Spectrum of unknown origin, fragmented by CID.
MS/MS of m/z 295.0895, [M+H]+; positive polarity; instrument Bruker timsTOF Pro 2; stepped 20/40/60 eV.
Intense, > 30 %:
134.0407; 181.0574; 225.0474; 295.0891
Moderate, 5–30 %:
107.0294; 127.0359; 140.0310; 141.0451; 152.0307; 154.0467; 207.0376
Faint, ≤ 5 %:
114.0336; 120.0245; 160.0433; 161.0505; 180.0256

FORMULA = C14H12F2N2O3
SMILES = c1(C(=O)OC2CCOC2)c[nH]nc1-c1c(F)cccc1F
